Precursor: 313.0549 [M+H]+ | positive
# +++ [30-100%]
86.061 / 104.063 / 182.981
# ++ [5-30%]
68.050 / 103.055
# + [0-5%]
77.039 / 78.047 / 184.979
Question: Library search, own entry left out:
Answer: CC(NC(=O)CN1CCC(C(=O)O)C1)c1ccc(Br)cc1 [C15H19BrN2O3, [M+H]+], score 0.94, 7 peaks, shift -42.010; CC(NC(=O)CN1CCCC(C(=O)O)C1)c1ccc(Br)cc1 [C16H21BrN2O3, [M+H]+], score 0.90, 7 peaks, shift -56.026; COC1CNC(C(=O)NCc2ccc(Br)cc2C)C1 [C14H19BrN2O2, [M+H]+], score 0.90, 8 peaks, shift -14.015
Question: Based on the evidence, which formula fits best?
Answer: C13H17BrN2O2
Question: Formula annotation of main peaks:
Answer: 182.981 C8H8Br+; 104.063 C8H8+; 86.061 C4H8NO+
Question: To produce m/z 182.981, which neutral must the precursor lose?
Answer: C5H10N2O2
Question: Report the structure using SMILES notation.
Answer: CC(NC(=O)C1CC(O)CN1)c1ccccc1Br
Question: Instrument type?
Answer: Bruker timsTOF Pro 2
Question: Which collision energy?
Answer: 40 eV
Question: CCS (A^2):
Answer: 163.8
